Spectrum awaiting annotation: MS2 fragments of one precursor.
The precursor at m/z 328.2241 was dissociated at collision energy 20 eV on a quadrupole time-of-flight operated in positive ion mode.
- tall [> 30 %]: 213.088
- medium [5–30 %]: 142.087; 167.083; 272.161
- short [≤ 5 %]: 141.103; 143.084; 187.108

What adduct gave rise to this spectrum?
[M+H]+
Neutral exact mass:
327.2158
Precursor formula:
C16H30N3O4+
Can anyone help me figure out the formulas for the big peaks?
272.161 C12H22N3O4+, 213.088 C9H13N2O4+, 187.108 C8H15N2O3+, 167.083 C8H11N2O2+, 142.087 C7H12NO2+
Label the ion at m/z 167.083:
C8H11N2O2+
What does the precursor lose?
C4H8 (butene) to 272.161
Top-ranked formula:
C16H29N3O4
Anyone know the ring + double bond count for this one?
4
Substructures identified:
ester, amide, secondary amine, urea
Tentative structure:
CCCNC(=O)NC(=O)CNC1(C(=O)OC(C)(C)C)CCCC1
